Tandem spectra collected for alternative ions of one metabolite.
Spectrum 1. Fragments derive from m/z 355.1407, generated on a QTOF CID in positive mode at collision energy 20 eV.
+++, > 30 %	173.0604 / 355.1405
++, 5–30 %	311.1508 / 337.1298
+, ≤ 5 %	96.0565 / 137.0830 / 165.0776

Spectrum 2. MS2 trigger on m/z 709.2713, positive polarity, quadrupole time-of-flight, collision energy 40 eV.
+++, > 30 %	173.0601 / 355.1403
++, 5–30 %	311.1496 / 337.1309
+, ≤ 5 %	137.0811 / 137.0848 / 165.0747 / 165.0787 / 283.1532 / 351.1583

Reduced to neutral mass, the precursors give 354.1334 from 355.1407 as [M+H]+, 354.1320 from 709.2713 as [2M+H]+.
- MolecularFormula: C18H18N4O4
- Major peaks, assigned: from the [2M+H]+ precursor, 355.1403 C18H19N4O4+; 337.1309 C18H17N4O3+; 311.1496 C17H19N4O2+; 173.0601 C11H9O2+
- Identify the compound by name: 7-(5,6-dimethyl-1-benzofuran-3-carbonyl)-3-methyl-5H,6H,7H,8H-[1,2,4]triazolo[4,3-a]pyrazine-6-carboxylic acid
- Can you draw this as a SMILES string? Cc1cc2occ(C(=O)N3Cc4nnc(C)n4CC3C(=O)O)c2cc1C
